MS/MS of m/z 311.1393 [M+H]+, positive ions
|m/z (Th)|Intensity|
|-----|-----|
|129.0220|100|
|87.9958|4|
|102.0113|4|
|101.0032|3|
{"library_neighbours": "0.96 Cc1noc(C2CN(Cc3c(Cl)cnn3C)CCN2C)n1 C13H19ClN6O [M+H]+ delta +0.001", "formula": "C13H19ClN6O", "rdbe": "7", "groups": "methoxy; tertiary amine; pyrrolidine; pyrazole; aryl chloride", "smiles": "COC1CN(Cc2c(Cl)cnn2C)CC1c1cn(C)nn1", "name": "4-[(3S,4S)-1-[(4-chloro-1-methyl-1H-pyrazol-5-yl)methyl]-4-methoxypyrrolidin-3-yl]-1-methyl-1H-1,2,3-triazole", "instrument": "Bruker timsTOF Pro 2", "collision_energy": "60 eV", "ccs": "168.4"}
